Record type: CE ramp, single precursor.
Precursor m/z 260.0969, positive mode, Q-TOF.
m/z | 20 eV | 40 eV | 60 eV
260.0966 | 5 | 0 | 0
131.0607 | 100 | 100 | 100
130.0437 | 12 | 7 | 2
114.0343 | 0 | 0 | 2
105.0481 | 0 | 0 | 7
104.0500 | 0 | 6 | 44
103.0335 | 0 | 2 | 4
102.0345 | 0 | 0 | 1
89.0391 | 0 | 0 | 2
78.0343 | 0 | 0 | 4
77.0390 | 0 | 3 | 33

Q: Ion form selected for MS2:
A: [M+H]+
Q: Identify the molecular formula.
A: C12H13N5S
Q: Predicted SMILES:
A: CCc1nsc(NCc2ccc3[nH]cnc3c2)n1
